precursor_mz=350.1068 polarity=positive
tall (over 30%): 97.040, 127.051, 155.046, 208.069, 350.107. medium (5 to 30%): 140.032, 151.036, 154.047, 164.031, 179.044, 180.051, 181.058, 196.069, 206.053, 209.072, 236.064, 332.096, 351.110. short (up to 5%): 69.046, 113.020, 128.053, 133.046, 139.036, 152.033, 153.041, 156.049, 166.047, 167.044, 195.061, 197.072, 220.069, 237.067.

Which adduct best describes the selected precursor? [M+H]+
What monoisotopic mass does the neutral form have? 349.0986
Formula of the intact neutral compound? C15H13F2N5O3
Equivalents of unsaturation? 11
Putative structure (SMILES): [nH]1nc(-c2cccc(F)c2F)cc1NC(=O)COCc1nc(C)no1
Instrument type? Bruker timsTOF Pro 2
Which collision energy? stepped 20/40/60 eV
Collision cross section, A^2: 178.6
